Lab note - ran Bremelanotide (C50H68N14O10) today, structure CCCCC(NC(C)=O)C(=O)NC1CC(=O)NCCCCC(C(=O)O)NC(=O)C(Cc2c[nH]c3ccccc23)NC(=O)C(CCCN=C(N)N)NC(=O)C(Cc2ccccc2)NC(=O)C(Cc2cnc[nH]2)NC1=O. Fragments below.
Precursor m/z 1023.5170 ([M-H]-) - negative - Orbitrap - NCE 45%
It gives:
Peak m/z: 108.0563 136.0508 145.0975 153.0772 171.1129 181.0977 225.0867 242.1129 265.1070 282.1343 300.1451 318.1560
Relative intensity: 538 487 770 1000 455 373 750 801 465 665 928 372
